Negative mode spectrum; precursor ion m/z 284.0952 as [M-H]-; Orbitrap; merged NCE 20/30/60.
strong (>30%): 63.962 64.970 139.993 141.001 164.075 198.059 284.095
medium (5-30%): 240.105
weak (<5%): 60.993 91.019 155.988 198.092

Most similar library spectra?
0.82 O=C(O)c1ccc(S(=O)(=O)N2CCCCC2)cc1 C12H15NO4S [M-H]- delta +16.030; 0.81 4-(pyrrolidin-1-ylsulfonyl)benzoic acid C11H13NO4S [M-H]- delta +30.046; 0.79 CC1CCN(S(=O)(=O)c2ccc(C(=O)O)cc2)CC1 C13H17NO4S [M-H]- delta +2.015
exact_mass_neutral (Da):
285.1035
Which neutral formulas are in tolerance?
C14H12FN5O (-0.4 ppm), C8H20ClN5O2S (-0.5 ppm), C13H19NO4S (-3.5 ppm); 14 CHNOPSFCl formulas within 5 ppm
Predicted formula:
C13H19NO4S
What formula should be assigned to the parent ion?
C13H18NO4S-
Canonical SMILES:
C(C)CN(CCC)S(=O)(=O)c1ccc(C(=O)O)cc1
Identified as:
probenecid
